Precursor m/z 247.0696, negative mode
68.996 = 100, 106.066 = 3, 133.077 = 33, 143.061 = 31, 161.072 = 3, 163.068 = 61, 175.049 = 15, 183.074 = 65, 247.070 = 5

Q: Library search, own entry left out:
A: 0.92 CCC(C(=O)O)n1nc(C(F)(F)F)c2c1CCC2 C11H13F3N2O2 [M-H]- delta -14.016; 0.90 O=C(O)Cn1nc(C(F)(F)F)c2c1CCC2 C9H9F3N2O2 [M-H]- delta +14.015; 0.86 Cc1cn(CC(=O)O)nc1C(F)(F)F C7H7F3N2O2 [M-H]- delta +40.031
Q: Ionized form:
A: [M-H]-
Q: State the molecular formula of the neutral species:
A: C10H11F3N2O2
Q: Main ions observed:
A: 183.074 C9H9F2N2-, 163.068 C9H8FN2-, 68.996 CF3-
Q: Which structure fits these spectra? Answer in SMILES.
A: CC(C(=O)O)n1nc(C(F)(F)F)c2c1CCC2
Q: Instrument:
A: Orbitrap ID-X
Q: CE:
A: 30% (normalized)
